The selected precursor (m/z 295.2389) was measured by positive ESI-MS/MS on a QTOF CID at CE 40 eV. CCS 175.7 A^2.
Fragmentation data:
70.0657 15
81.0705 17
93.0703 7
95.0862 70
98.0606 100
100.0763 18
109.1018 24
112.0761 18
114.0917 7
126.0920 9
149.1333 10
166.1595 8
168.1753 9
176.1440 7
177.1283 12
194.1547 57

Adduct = [M+H]+
Formula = C17H30N2O2
Smiles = O=C(NC1CCOCC1)N1CCCC1CC1CCCCC1
